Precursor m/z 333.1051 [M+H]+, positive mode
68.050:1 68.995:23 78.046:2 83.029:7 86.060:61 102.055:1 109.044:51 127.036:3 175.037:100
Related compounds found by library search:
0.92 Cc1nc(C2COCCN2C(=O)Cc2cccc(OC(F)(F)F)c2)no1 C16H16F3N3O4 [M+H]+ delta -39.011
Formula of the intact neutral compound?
C14H15F3N2O4
Which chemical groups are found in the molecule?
amide, benzene ring, morpholine, trifluoromethyl
Translate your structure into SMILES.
NC(=O)C1CN(C(=O)Cc2ccc(OC(F)(F)F)cc2)CCO1
Which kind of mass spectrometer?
Bruker timsTOF Pro 2
Collision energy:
60 eV
Collision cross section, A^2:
168.1
